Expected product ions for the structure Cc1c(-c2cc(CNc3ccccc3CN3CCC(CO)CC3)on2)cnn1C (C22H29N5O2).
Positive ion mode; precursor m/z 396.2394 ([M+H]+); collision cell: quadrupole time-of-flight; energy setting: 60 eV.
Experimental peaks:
91.0546(420) <C7H7+>
115.0544(430) <C9H7+>
116.1074(464) <C6H14NO+>
117.0578(876) <C8H7N+>
118.0652(754) <C8H8N+>
130.0654(419) <C9H8N+>
132.0811(1000) <C9H10N+>
195.0919(300)
Ion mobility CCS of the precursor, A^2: 199.2
